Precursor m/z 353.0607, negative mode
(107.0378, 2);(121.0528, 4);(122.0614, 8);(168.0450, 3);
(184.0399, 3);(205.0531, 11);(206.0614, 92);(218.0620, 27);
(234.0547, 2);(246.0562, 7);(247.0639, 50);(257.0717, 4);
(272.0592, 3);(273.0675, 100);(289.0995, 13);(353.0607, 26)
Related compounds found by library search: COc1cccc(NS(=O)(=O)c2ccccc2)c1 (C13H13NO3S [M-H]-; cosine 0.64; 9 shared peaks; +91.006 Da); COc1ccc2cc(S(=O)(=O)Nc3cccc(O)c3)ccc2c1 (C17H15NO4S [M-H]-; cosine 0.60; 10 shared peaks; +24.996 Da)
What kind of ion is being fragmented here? [M-H]-
What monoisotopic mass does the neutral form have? 354.0674
Formula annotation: C18H14N2O4S
Fragmentation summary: 122.0614 C7H8NO-
How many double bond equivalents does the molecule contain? 13
SMILES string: O=S(=O)(Nc1cccc(OC)c1)c1ccc2c3c(cccc13)C(=O)N2
Instrument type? Bruker timsTOF Pro 2
Collision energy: 40 eV
CCS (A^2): 179.7
